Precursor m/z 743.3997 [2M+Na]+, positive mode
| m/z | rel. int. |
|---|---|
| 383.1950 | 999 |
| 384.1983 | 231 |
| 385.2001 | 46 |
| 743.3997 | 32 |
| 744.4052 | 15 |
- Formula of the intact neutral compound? C20H28N2O4
- Instrument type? Bruker timsTOF Pro 2
- Which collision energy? 20 eV
- Collision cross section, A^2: 262.4
